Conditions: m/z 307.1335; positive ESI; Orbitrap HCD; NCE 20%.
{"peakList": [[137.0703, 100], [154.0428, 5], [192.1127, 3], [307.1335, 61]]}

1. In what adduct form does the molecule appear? [M+H]+
2. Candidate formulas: C13H18N6OS (-0.2 ppm), C20H18O3 (+2.1 ppm), C15H19ClN4O (+4.8 ppm); 21 CHNOPSFCl formulas within 5 ppm
3. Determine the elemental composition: C13H18N6OS
4. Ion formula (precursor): C13H19N6OS+
5. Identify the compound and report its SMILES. Cc1nnc(N2CC(NC(=O)c3c(C)nn(C)c3C)C2)s1
6. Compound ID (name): 1,3,5-trimethyl-N-[1-(5-methyl-1,3,4-thiadiazol-2-yl)azetidin-3-yl]-1H-pyrazole-4-carboxamide
